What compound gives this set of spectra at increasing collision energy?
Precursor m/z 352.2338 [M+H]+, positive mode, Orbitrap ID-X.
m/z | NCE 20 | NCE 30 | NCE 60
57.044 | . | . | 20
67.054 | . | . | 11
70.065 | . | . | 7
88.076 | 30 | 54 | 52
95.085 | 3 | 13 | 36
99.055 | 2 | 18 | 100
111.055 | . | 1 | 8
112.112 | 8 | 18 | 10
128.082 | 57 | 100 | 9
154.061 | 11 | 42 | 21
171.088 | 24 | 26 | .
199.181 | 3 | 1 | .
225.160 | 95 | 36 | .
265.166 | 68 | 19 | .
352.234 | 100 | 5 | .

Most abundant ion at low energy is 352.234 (C17H30N5O3+); at high energy it is 99.055 (C4H7N2O+).
FRAGMENTS	265.166 C13H21N4O2+, 225.160 C12H21N2O2+, 171.088 C6H11N4O2+, 154.061 C6H8N3O2+, 128.082 C5H10N3O+, 112.112 C7H14N+, 99.055 C4H7N2O+, 95.085 C7H11+
FORMULA	C17H29N5O3
SMILES	Cc1noc(CCNC(=O)NCC2(N3CCOCC3)CCCCC2)n1
